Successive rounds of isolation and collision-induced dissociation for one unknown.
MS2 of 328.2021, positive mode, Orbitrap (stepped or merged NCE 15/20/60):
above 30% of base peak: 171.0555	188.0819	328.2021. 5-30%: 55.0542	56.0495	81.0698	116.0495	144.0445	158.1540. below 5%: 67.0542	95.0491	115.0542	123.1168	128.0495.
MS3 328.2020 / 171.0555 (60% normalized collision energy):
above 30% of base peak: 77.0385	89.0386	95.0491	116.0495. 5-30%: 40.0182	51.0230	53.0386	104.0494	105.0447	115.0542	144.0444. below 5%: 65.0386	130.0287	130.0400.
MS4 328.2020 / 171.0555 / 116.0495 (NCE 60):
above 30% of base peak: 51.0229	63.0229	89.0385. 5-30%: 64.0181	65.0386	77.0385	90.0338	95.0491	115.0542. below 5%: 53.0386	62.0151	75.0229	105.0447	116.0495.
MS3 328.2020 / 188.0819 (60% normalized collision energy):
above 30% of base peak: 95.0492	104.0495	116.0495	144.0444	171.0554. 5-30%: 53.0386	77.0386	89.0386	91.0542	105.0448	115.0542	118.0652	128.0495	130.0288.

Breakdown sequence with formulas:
C19H26N3O2+, minus C9H19NO gives C10H7N2O+, minus C2HNO gives C8H6N+
C19H26N3O2+, minus C9H16O gives C10H10N3O+
{"adduct": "[M+H]+", "formula": "C19H25N3O2", "smiles": "CC(C)CC1CC(NC(=O)c2cn[nH]c2-c2ccccc2)CCO1"}
